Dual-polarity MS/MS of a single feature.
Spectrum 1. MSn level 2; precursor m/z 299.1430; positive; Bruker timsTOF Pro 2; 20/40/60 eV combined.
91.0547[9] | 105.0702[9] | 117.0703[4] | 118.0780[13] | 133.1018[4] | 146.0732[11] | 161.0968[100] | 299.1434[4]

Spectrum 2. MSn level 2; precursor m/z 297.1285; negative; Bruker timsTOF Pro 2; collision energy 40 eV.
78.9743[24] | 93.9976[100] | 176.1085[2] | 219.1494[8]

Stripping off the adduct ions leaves 298.1357 from 299.1430 as [M+H]+; 298.1358 from 297.1285 as [M-H]-.
FORMULA: C14H22N2O3S
FRAGMENTS: from the [M-H]- precursor, 219.1494 C13H19N2O-, 93.9976 CH4NO2S-, 78.9743 HNO2S-
SMILES: CC(C)(C)c1ccc(C(=O)NCCNS(C)(=O)=O)cc1
